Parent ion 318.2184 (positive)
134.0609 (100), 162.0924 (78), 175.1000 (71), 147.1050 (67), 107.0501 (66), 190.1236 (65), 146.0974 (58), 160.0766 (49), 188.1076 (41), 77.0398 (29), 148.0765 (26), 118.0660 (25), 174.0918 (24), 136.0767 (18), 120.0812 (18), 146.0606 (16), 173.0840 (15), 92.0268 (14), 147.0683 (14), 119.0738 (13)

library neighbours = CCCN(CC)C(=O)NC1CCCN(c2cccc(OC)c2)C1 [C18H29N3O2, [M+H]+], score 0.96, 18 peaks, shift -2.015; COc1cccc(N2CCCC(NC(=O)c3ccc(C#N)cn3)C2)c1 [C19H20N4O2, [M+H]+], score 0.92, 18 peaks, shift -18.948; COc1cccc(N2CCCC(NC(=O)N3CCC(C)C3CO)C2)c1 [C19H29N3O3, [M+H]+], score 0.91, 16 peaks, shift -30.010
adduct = [M+H]+
formula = C18H27N3O2
precursor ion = C18H28N3O2+
fragments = 175.1000 C11H13NO+, 162.0924 C10H12NO+, 147.1050 C10H13N+, 134.0609 C8H8NO+, 107.0501 C7H7O+
diagnostic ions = 77.0398 = phenyl
smiles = C=CC(C)(C)NC(=O)NC1CCCN(c2cccc(OC)c2)C1
instrument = Bruker timsTOF Pro 2
collision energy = 60 eV
ccs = 186.7
